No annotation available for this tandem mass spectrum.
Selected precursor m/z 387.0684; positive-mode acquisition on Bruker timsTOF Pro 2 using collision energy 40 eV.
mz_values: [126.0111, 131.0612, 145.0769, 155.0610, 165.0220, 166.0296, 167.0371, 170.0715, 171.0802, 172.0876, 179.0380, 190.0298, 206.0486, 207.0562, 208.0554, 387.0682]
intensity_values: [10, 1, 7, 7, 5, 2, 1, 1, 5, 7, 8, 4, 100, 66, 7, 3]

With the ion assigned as [M+H]+, the free molecule has mass 387.0684 - 1.0073 = 386.0611.
Exam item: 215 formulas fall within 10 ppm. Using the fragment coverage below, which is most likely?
C11H15ClN10S2 0.0 ppm, 100%
C15H10N6O7 +0.1 ppm, 100%
C18H12ClF5N2 +0.5 ppm, 100%
C16H9ClF2N8 +1.2 ppm, 100%
C18H15ClN4O2S +1.8 ppm, 100%
Same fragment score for C18H15ClN4O2S and C15H10N6O7; reported formula C18H15ClN4O2S (error +1.8 ppm, RDBE 13).
Fragment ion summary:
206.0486 C10H9ClN3+, loss of C8H7NO2S
172.0876 C10H10N3+, loss of C8H6ClNO2S
155.0610 C10H7N2+, loss of C8H9ClN2O2S
Product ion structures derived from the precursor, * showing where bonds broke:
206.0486 *Nc1cc(C)nn1-c1ccc(Cl)cc1
172.0876 *Nc1cc(C)nn1-c1ccc(*)cc1
155.0610 *c1ccc(-n2nc(C)cc2*)cc1
Our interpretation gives N-[1-(4-chlorophenyl)-3-methyl-1H-pyrazol-5-yl]-3-(cyanomethyl)benzene-1-sulfonamide (C18H15ClN4O2S): Cc1cc(NS(=O)(=O)c2cccc(CC#N)c2)n(-c2ccc(Cl)cc2)n1
